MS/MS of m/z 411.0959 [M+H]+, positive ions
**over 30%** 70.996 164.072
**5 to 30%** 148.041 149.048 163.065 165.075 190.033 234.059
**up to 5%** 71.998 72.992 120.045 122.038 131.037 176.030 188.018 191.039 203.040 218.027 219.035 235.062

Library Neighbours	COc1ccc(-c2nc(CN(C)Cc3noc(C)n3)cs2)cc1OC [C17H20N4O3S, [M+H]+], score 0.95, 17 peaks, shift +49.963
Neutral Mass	410.0871
Formula	C20H18N4O2S2
Fragments	234.059 C12H12NO2S+; 218.027 C11H8NO2S+; 190.033 C10H8NOS+
Smiles	COc1ccc(-c2nc(CSc3ncn(-c4ccccc4)n3)cs2)cc1OC
Instrument	Bruker timsTOF Pro 2
Collision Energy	60 eV
Ccs	197.6
